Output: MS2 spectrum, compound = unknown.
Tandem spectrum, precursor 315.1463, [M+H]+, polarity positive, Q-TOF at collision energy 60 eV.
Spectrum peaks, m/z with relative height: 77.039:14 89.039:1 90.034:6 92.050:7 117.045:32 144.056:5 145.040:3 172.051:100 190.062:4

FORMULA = C16H18N4O3
SMILES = CC1(C(=O)O)CCN(C(=O)c2ncn(-c3ccccc3)n2)CC1
